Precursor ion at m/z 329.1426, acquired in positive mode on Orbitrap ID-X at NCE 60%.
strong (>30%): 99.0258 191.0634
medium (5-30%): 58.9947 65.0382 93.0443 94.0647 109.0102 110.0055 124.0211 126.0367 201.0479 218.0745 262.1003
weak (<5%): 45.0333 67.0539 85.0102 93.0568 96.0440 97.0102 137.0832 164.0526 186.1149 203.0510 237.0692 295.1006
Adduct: [M+H]+
Candidate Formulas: C17H20N4OS (-1.4 ppm), C12H20F4N4S (+2.6 ppm), C16H24O5S (+2.7 ppm), C14H21FN4O2S (-4.9 ppm), C12H24O10 (-4.9 ppm); 22 CHNOPSFCl formulas within 5 ppm
Formula: C17H20N4OS
Smiles: n1(CCNC(=O)c2nc(-n3cccc3)sc2C(C)C)cccc1
